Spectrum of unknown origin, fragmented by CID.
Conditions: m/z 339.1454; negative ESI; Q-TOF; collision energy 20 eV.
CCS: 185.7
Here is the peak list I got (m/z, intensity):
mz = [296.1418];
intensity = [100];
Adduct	[M-H]-
Formula	C18H20N4O3
Smiles	NC(=O)N1CCCC(C(=O)Nc2cccc(Oc3ccncc3)c2)C1
Name	N3-[3-(pyridin-4-yloxy)phenyl]piperidine-1,3-dicarboxamide
